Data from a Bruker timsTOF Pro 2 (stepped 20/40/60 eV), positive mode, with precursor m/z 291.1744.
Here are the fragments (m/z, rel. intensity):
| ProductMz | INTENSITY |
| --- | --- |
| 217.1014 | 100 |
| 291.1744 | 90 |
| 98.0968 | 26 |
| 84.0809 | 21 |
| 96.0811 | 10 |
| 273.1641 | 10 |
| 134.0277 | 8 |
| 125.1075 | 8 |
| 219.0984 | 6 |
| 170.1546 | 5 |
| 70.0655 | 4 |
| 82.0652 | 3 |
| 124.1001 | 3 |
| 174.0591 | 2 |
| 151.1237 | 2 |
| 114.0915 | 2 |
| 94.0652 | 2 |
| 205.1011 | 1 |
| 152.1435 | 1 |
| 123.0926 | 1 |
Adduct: [M+H]+
Neutral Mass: 290.1664
Precursor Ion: C13H27N2O3S+
Fragments: 217.1014 C9H17N2O2S+; 98.0968 C6H12N+; 84.0809 C5H10N+
Diagnostic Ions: 84.0809 = tetrahydropyridinium (piperidine type)
Formula: C13H26N2O3S
Rdbe: 2
Groups: alcohol, tertiary amine, sulfonamide, piperidine
Name: 2-[1-(3-hydroxy-3-methylbutyl)piperidin-3-yl]-1lambda6,2-thiazolidine-1,1-dione
Smiles: CC(C)(O)CCN1CCCC(N2CCCS2(=O)=O)C1
